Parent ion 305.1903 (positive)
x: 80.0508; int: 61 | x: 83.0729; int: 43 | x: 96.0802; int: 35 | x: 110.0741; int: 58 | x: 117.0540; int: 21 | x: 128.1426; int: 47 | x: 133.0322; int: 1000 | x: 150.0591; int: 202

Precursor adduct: [M+H]+. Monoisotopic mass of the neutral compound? 304.1821. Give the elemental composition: C14H28N2O3S. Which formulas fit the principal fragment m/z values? 150.0591 C5H12NO2S+; 133.0322 C5H9O2S+; 128.1426 C8H18N+; 110.0741 C7H10O+; 80.0508 C5H6N+. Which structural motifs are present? amide; sulfone; tertiary amine. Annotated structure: CCN(CC(=O)NCC1CCS(=O)(=O)C1)C(C)C(C)C. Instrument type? Bruker timsTOF Pro 2. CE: 60 eV. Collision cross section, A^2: 171.4.
